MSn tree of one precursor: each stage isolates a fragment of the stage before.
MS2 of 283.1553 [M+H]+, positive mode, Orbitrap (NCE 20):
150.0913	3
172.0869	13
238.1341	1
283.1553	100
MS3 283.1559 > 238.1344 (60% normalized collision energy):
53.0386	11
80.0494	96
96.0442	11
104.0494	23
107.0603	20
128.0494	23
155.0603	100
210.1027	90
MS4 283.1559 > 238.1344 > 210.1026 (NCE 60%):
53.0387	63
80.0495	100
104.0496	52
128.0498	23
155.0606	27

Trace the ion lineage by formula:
C16H19N4O+ -(CH3NO)-> C15H16N3+ -(C2H4)-> C13H12N3+
Determine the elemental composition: C16H18N4O
Inferred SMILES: O=C1NCCCCC1Nc1ccnc(-c2ccccc2)n1
